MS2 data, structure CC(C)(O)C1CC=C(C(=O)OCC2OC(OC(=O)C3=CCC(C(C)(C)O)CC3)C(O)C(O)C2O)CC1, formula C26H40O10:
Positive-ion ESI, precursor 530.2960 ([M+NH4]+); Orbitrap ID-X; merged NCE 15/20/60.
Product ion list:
s (above 30% of base peak): 93.0696 [C7H9+] 149.0962 [C10H13O+] 167.1069 [C10H15O2+] 311.1493 [C16H23O6+] 329.1596 [C16H25O7+] | m (5-30%): 79.0540 [C6H7+] 81.0697 [C6H9+] 121.1011 [C9H13+]
